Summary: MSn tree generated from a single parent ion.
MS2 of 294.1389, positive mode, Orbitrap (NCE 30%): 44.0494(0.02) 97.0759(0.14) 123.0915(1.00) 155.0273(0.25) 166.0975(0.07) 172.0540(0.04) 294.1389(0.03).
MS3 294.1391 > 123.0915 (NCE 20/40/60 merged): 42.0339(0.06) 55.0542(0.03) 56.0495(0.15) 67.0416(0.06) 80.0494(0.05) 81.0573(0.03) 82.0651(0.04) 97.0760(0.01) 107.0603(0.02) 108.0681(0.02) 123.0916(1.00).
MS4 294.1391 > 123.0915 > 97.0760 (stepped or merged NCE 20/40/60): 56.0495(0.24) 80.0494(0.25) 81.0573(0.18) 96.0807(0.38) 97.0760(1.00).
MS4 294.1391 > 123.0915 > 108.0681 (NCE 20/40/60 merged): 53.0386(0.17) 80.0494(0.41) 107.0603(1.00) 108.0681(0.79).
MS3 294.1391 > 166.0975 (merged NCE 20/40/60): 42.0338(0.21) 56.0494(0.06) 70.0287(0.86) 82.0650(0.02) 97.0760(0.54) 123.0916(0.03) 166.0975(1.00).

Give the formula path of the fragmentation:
C13H20N5OS+ -(C6H9N3OS)-> C7H11N2+ -(C2H2)-> C5H9N2+
C13H20N5OS+ -(C6H9N3OS)-> C7H11N2+ -(CH3)-> C6H8N2+
C13H20N5OS+ -(C5H8N2S)-> C8H12N3O+
Question: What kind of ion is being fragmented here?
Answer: [M+H]+
Question: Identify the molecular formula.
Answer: C13H19N5OS
Question: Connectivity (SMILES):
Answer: Cc1ncc(CNC(=O)NC(C)c2cnn(C)c2C)s1
